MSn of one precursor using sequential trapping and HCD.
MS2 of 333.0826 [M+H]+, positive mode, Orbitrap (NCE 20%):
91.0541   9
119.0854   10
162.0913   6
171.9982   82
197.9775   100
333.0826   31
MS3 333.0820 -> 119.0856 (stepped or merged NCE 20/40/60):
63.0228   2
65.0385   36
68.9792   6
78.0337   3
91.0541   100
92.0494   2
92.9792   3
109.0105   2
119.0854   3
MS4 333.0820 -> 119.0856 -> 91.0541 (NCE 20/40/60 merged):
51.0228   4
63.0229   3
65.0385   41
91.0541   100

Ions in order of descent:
C17H18ClN2OS+ -(C8H7ClN2OS)-> C9H11+ -(C2H4)-> C7H7+
1. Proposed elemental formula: C17H17ClN2OS
2. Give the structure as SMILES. CC(CNC(=O)c1cc2sc(Cl)cc2n1C)c1ccccc1
